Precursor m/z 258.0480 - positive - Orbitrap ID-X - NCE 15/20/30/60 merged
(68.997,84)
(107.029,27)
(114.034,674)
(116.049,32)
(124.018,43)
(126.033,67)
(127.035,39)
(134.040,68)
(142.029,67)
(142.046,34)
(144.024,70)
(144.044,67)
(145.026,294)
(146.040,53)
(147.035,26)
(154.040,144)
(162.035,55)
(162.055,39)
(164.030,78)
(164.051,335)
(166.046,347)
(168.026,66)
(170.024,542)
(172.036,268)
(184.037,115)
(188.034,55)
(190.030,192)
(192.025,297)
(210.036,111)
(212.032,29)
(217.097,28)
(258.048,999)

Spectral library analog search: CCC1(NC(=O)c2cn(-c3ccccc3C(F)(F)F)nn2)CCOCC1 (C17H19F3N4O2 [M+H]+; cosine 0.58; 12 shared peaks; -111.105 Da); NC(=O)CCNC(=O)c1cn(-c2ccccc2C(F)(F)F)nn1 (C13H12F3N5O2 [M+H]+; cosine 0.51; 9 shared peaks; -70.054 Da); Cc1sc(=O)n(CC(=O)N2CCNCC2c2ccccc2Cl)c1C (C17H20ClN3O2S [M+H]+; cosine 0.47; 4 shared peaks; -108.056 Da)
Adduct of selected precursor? [M+H]+
Formula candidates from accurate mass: C15H9ClFN (-0.1 ppm), C10H6F3N3O2 (-1.9 ppm), C12H10ClF2NO (-4.6 ppm); 13 CHNOPSFCl formulas within 5 ppm
Which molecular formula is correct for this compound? C10H6F3N3O2
Molecule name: 1-[2-(trifluoromethyl)phenyl]-1H-1,2,3-triazole-4-carboxylic acid
Give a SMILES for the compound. O=C(O)c1cn(-c2ccccc2C(F)(F)F)nn1
